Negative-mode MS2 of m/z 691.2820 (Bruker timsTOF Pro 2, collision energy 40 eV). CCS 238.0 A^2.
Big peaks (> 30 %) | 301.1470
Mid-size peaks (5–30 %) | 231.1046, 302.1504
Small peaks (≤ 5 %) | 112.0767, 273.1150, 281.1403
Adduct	[2M-H]-
Neutral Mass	346.1441
Formula	C17H19FN4O3
Smiles	CC(C)(C(=O)O)C(=O)N1CCn2c(Cc3ccccc3F)nnc2C1
Name	3-{3-[(2-fluorophenyl)methyl]-5H,6H,7H,8H-[1,2,4]triazolo[4,3-a]pyrazin-7-yl}-2,2-dimethyl-3-oxopropanoic acid
